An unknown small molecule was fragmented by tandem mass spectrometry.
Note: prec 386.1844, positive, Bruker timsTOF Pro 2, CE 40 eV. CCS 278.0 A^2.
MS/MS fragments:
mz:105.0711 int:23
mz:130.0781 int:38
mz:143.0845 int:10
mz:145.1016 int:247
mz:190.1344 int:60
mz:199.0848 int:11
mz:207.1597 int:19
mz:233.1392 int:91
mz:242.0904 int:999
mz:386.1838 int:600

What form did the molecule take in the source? [M+Na]+
Give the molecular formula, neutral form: C22H25N3O2
So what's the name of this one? N-(7-methyl-1,2,3,4-tetrahydronaphthalen-1-yl)-6-(pyrrolidine-1-carbonyl)pyridine-2-carboxamide
Annotated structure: Cc1ccc2c(c1)C(NC(=O)c1cccc(C(=O)N3CCCC3)n1)CCC2
